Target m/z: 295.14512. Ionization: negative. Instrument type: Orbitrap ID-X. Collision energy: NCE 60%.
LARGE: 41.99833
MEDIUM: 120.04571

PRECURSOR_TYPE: [M-H]-. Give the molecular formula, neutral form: C18H20N2O2. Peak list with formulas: 120.04571 C7H6NO-; 41.99833 CNO-. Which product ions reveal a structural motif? 41.99833 = cyanate. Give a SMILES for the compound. CCNC(=O)C(Cc1ccccc1)NC(=O)c1ccccc1.
